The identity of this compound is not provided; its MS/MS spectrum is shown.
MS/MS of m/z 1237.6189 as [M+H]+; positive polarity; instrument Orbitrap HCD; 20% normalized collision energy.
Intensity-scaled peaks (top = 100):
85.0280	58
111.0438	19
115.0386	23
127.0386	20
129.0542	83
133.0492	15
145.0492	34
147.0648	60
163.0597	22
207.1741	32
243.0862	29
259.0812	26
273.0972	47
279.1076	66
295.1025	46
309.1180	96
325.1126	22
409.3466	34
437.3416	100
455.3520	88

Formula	C59H96O27
Smiles	O(C(=O)C12CCC(C)(C)CC1C1=CCC3C4(C)CCC(OC5OCC(O)C(O)C5OC5OC(CO)C(O)C(O)C5O)C(C)(CO)C4CCC3(C)C1(C)CC2)C1OC(COC2OC(COC3OC(C)C(O)C(O)C3O)C(O)C(O)C2O)C(O)C(O)C1O
Name	Cauloside F
Main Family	Ranunculaceae
